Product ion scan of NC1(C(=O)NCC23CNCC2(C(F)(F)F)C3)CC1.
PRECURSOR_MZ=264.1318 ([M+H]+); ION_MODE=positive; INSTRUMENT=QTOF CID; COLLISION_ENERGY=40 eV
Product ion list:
#Ion m/z;Intensity;Annotation
164.0691;100.0;C7H9F3N+
163.0983;12.2;C10H13NO+
162.0532;45.3;C7H7F3N+
144.0628;20.9;
115.0361;13.9;
97.0458;8.2;
94.0659;13.6;
84.0455;8.9;C4H6NO+
Collision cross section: 151.3
